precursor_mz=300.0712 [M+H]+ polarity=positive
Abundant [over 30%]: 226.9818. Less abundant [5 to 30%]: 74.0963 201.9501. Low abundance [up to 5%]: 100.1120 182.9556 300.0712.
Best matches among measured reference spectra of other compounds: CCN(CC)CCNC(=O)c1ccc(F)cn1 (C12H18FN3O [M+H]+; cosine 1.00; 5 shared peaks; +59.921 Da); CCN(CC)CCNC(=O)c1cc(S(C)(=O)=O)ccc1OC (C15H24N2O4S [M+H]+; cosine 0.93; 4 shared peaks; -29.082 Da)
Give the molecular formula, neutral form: C12H18BrN3O
Annotated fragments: 226.9818 C8H8BrN2O+; 182.9556 C6H4BrN2+; 74.0963 C4H12N+
Annotated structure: CCN(CC)CCNC(=O)c1ccc(Br)cn1
What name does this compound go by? 5-bromo-N-(2-(diethylamino)ethyl)picolinamide
Instrument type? Orbitrap ID-X
CE: NCE 30%
